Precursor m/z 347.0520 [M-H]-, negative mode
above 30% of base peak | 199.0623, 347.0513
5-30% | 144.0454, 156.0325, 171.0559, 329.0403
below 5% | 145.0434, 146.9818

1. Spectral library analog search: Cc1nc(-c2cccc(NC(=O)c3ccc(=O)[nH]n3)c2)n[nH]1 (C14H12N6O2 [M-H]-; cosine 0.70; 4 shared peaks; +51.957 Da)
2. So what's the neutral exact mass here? 348.0589
3. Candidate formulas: C16H11ClF2N4O (+1.0 ppm), C18H17ClO3S (+1.7 ppm), C16H16N2O3S2 (-2.8 ppm); 131 CHNOPSFCl formulas within 10 ppm
4. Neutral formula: C16H11ClF2N4O
5. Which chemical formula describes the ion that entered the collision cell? C16H10ClF2N4O-
6. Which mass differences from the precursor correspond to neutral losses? H2O (water) to 329.0403
7. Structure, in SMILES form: Cc1n[nH]c(-c2ccccc2NC(=O)c2cc(F)c(F)cc2Cl)n1
8. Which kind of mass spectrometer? Bruker timsTOF Pro 2
9. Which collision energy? 20/40/60 eV combined
10. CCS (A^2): 175.2
